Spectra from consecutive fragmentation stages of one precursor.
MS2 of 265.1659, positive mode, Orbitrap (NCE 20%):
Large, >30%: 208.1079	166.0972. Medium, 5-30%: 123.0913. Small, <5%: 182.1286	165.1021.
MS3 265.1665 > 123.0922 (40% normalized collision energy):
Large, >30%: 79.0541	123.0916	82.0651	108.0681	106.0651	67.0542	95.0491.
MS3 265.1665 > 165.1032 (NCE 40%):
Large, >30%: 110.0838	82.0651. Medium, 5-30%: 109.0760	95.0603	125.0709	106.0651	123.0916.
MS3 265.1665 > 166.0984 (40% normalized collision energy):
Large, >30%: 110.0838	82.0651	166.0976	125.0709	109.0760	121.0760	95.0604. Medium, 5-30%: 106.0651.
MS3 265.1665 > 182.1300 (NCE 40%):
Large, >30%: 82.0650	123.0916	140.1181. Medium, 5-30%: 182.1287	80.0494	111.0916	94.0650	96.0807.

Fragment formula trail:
C13H21N4O2+ -(C6H10N2O2)-> C7H11N2+
C13H21N4O2+ -(C4H8N2O)-> C9H13N2O+
C13H21N4O2+ -(C5H9NO)-> C8H12N3O+
adduct: [M+H]+
formula: C13H20N4O2
smiles: Cc1nc(CC2CCN(C(=O)NC3CC3)CC2)no1
